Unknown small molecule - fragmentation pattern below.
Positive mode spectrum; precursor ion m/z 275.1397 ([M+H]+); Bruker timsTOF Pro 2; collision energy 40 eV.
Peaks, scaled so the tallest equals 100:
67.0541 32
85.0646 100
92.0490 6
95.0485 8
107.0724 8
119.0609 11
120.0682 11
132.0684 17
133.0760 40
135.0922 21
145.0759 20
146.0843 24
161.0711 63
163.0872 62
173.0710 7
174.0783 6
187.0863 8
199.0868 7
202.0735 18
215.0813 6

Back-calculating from [M+H]+, 275.1397 - 1.0073 yields a neutral mass of 274.1324 Da.
19 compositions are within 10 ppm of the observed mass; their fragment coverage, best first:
C15H18N2O3 +2.5 ppm, 100%
C8H15FN8O2 +8.1 ppm, 100%
C13H15FN6 -6.6 ppm, 95%
C9H19N6O2P +6.2 ppm, 81%
C13H23O4P -3.5 ppm, 77%
Parsimony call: C15H18N2O3 (+2.5 ppm, RDBE 8) beats C8H15FN8O2, which covers the fragments equally but needs more heteroatom kinds.
Going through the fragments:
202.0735 C11H10N2O2+, loss of C4H9O
163.0872 C9H11N2O+, loss of C6H8O2
161.0711 C9H9N2O+, loss of C6H10O2
146.0843 C9H10N2+, loss of C6H9O3
145.0759 C9H9N2+, loss of C6H10O3
135.0922 C8H11N2+, loss of C7H8O3
133.0760 C8H9N2+, loss of C7H10O3
85.0646 C5H9O+, loss of C10H10N2O2
67.0541 C5H7+, loss of C10H12N2O3
Fragmentation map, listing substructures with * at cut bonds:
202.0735 *C(*)C(=O)N1CC(=O)N(C)c2ccccc21
163.0872 *N1CC(=O)N(C)c2ccccc21
161.0711 *N1CC(=O)N(C)c2ccccc21
85.0646 *C1CCC(C)O1
The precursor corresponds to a C15H18N2O3 species with structure CC1CCC(C(=O)N2CC(=O)N(C)c3ccccc32)O1.
